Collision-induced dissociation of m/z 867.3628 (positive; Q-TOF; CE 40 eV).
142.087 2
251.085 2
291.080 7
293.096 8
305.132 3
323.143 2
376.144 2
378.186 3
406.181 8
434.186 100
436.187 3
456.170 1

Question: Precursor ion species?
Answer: [2M+H]+
Question: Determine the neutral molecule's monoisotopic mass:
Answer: 433.1784
Question: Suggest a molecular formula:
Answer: C20H27N5O4S
Question: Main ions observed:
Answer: 434.186 C20H28N5O4S+
Question: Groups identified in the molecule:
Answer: amide, sulfonamide, benzene ring, morpholine
Question: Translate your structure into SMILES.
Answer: O=S(C)(=O)N1CCc2c(cccc2-n2nnc(C(=O)N3CC(C)OC(C)C3)c2C)C1
